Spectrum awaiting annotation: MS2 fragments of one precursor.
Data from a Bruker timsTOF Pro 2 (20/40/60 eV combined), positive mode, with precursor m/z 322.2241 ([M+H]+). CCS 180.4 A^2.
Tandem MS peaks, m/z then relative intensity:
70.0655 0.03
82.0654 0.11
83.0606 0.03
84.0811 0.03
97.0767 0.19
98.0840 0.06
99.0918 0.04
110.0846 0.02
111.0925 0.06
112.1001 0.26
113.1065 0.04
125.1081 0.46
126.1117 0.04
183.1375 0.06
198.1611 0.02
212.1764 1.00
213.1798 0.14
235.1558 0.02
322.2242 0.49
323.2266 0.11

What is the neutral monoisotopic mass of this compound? 321.2165. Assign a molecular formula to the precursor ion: C16H28N5O2+. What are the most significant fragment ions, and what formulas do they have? 212.1764 C11H22N3O+, 125.1081 C7H13N2+, 112.1001 C6H12N2+. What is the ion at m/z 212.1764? C11H22N3O+. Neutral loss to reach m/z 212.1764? C5H6N2O. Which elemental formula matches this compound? C16H27N5O2. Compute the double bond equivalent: 6. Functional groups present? amide, phenol, tertiary amine, piperazine, pyrimidine. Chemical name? 2-{4-[1-(4-hydroxy-6-methylpyrimidin-2-yl)ethyl]piperazin-1-yl}-N-(propan-2-yl)acetamide. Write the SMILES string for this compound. Cc1cc(O)nc(C(C)N2CCN(CC(=O)NC(C)C)CC2)n1.
